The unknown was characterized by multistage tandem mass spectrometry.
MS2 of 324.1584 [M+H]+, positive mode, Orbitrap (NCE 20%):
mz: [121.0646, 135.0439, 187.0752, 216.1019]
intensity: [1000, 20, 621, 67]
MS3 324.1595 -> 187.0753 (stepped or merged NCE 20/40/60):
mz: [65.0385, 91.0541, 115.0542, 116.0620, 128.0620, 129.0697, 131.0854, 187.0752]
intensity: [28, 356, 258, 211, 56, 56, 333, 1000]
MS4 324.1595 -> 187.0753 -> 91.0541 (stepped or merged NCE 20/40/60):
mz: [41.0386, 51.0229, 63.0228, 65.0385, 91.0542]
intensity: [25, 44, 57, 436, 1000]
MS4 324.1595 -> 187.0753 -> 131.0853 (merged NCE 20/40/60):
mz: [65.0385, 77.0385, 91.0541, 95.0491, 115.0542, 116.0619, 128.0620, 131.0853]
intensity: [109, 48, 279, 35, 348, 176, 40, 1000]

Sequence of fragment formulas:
C20H22NO3+ -(C8H11NO)-> C12H11O2+ -(C5H4O2)-> C7H7+
C20H22NO3+ -(C8H11NO)-> C12H11O2+ -(C2O2)-> C10H11+
Composition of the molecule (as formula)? C20H21NO3. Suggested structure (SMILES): COc1ccc(CNC(=O)c2oc3c(C)c(C)ccc3c2C)cc1.
